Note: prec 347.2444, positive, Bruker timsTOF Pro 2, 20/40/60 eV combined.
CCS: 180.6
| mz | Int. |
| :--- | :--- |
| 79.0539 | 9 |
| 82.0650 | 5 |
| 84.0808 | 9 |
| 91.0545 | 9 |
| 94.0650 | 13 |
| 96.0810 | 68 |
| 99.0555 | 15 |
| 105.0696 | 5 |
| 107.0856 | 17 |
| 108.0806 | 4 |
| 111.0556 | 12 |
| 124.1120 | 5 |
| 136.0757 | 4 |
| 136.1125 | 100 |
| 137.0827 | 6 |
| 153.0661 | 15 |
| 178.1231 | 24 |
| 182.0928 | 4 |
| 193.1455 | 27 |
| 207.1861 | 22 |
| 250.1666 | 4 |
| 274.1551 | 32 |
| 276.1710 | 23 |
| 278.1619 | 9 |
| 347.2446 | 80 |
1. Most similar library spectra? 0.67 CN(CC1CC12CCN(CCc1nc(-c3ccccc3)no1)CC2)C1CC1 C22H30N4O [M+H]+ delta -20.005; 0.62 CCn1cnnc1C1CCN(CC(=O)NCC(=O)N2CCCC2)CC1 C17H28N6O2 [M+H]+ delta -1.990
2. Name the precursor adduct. [M+H]+
3. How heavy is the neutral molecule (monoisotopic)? 346.2369
4. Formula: C19H30N4O2
5. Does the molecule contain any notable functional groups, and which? amide; tertiary amine; piperidine
6. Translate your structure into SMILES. Cc1cc(NC(=O)CCN2CCC3(CC2)CC3CN(C)C2CC2)no1
7. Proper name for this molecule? 3-(1-{[cyclopropyl(methyl)amino]methyl}-6-azaspiro[2.5]octan-6-yl)-N-(5-methyl-1,2-oxazol-3-yl)propanamide
